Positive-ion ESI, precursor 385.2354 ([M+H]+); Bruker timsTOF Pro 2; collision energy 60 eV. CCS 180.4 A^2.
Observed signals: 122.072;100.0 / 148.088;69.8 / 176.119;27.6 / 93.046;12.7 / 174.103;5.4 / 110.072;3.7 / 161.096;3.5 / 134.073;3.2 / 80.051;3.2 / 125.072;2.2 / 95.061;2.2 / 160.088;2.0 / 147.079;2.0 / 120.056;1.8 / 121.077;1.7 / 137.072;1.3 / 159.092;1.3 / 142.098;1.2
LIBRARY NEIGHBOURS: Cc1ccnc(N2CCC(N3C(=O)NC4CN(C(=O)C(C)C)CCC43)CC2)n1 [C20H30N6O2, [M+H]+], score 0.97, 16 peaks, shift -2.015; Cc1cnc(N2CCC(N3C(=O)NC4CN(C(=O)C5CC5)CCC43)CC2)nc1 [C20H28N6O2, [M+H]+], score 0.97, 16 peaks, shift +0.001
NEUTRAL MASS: 384.2274
FORMULA: C20H28N6O2
PRECURSOR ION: C20H29N6O2+
SMILES: Cc1ccnc(N2CCC(N3C(=O)NC4CN(C(=O)C5CC5)CCC43)CC2)n1
